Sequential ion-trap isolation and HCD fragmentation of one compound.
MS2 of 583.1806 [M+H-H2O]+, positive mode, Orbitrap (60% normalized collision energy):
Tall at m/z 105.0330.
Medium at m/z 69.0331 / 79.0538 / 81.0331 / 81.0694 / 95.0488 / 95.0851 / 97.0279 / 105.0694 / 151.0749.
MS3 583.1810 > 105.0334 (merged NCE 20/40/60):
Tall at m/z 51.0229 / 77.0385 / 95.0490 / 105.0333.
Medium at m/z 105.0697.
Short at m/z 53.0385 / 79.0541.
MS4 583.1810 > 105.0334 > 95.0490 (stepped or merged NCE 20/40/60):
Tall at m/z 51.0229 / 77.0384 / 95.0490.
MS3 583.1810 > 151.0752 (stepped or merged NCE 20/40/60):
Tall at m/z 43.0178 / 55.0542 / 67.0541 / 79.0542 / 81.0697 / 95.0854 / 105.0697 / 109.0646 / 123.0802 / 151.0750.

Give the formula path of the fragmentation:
C30H31O12+ -(C23H26O11)-> C7H5O+
C30H31O12+ -(C21H20O10)-> C9H11O2+
Determine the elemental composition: C30H32O13. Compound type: Prenol lipids. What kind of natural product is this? Terpenoids / Monoterpenoids. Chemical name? Benzoyloxypaeoniflorin. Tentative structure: CC12CC3(O)OC(O1)C1(COC(=O)c4ccc(O)cc4)C3CC21OC1OC(COC(=O)c2ccccc2)C(O)C(O)C1O. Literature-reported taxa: Paeonia suffruticosa, Paeonia delavayi.
